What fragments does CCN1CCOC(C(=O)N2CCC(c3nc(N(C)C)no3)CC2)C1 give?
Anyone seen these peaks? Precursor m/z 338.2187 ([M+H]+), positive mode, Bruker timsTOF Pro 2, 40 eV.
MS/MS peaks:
84.082 (rel. 24) "C5H10N+", 86.097 (rel. 6) "C5H12N+", 112.076 (rel. 8) "C6H10NO+", 114.092 (rel. 100) "C6H12NO+",
140.108 (rel. 3) "C8H14NO+", 197.140 (rel. 2) "C9H17N4O+", 226.167 (rel. 2), 253.156 (rel. 3),
295.177 (rel. 2) "C14H23N4O3+", 338.220 (rel. 9) "C16H28N5O3+"
